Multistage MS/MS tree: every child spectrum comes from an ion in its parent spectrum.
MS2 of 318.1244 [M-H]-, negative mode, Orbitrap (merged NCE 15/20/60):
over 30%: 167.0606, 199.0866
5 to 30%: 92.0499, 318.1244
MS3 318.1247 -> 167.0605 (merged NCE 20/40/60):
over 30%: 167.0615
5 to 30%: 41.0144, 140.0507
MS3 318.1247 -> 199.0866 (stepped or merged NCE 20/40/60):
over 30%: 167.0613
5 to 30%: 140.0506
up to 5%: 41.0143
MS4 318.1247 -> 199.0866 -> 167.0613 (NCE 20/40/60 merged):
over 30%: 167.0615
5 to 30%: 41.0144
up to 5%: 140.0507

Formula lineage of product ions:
C19H16N3O2- -(C8H9NO2)-> C11H7N2-
C19H16N3O2- -(C7H5NO)-> C12H11N2O- -(CH4O)-> C11H7N2-
Formula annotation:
C19H17N3O2
Identify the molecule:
2-methoxy-1-naphthaldehyde N-phenylsemicarbazone
2D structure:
COc1ccc2ccccc2c1C=NNC(=O)Nc1ccccc1
